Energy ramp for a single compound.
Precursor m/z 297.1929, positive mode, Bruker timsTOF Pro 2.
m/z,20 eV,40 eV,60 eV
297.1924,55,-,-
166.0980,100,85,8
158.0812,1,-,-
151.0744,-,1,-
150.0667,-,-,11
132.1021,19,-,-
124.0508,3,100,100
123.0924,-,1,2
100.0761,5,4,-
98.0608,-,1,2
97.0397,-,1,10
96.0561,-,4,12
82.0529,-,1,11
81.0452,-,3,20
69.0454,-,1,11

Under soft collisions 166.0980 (C8H12N3O+) leads; under hard collisions 124.0508 (C5H6N3O+) leads.
Which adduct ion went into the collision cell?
[M+H]+
Predicted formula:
C14H24N4O3
Give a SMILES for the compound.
COCC1COCCN1C(=O)Nc1cn(C)nc1C(C)C
